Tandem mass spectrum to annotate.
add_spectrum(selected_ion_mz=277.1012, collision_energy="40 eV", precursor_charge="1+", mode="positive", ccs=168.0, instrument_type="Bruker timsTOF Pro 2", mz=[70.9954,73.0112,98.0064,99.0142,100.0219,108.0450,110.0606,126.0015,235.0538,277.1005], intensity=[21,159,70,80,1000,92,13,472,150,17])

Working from [M+H]+: M = 277.1012 - 1.0073 = 276.0939 Da.
Q: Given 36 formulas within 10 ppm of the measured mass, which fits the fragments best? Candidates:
C7H16N8S2 0.0 ppm, 100%
C14H16N2O2S +2.4 ppm, 100%
C9H17ClN6S +5.5 ppm, 100%
No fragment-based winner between C14H16N2O2S and C7H16N8S2; C14H16N2O2S is assigned (+2.4 ppm, RDBE 8).
Key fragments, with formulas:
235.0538 C11H11N2O2S+, loss of propene (C3H6)
126.0015 C5H4NOS+, loss of C9H13NO
108.0450 C6H6NO+, loss of C8H11NOS
100.0219 C4H6NS+, loss of C10H11NO2
99.0142 C4H5NS+, loss of C10H12NO2
98.0064 C4H4NS+, loss of C10H13NO2
Assign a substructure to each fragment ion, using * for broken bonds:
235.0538 *Oc1ccc(NC(=O)c2scnc2C)cc1
126.0015 *C(=O)c1scnc1C
108.0450 *Nc1ccc(O*)cc1
100.0219 *c1scnc1C
Identified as C(C)(C)Oc1ccc(NC(=O)c2scnc2C)cc1 (molecular formula C14H16N2O2S).
